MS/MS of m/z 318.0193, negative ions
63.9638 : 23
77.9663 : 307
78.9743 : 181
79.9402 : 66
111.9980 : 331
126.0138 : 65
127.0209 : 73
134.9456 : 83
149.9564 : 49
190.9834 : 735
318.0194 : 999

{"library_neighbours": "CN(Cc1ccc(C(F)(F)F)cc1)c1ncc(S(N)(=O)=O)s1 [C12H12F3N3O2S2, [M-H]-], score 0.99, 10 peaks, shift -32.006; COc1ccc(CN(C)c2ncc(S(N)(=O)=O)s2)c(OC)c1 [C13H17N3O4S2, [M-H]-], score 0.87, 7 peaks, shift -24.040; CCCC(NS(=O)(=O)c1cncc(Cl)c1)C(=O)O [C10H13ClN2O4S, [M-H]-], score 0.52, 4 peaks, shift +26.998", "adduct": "[M-H]-", "neutral_mass": "319.0261", "candidate_formulas": "C11H11F2N3O2S2 (+1.6 ppm), C12H11ClFNO6 (+2.1 ppm), C10H10FN3O6S (-2.7 ppm), C14H11ClN3O2P (-3.7 ppm), C15H11Cl2N3O (-4.2 ppm); 78 CHNOPSFCl formulas within 10 ppm", "formula": "C11H11F2N3O2S2", "name": "2-{[(3,4-difluorophenyl)methyl](methyl)amino}-1,3-thiazole-5-sulfonamide", "smiles": "CN(Cc1ccc(F)c(F)c1)c1ncc(S(N)(=O)=O)s1", "instrument": "Bruker timsTOF Pro 2", "collision_energy": "stepped 20/40/60 eV", "ccs": "173.9"}
